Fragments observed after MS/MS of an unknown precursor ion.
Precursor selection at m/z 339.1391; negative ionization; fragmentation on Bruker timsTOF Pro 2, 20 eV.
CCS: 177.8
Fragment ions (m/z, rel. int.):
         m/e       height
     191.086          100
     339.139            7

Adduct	[M-H]-
Neutral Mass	340.1457
Precursor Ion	C16H23N2O4S-
Formula	C16H24N2O4S
Rdbe	6
Groups	amide, methoxy, sulfonamide, benzene ring, piperidine
Smiles	COc1ccccc1CC(=O)N1CCCCC1CNS(C)(=O)=O
Name	N-({1-[2-(2-methoxyphenyl)acetyl]piperidin-2-yl}methyl)methanesulfonamide
